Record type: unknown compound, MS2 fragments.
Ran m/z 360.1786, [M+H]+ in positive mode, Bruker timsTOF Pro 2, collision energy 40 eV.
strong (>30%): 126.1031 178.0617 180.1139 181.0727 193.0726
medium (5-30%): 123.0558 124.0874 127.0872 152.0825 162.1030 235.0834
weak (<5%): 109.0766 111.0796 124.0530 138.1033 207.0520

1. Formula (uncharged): C16H21N7O3
2. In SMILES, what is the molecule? Cc1nn(C)c(NC(=O)CCn2cnc3c2c(=O)n(C)c(=O)n3C)c1C
